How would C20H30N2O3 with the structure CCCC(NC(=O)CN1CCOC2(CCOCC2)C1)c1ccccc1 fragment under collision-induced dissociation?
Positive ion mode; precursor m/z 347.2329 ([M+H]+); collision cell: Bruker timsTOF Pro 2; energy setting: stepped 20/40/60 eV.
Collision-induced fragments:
mass/charge: 347.2344 91.0549 170.1182 215.1399 133.1019 97.0654 101.0716 233.1659
Rel. Int.: 100 59 36 11 7 6 5 3
assignment: [C20H31N2O3+] [C7H7+] [C9H16NO2+] [C10H19N2O3+] [C10H13+] [C6H9O+] [C4H9N2O+] [C14H21N2O+]
CCS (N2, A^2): 191.9
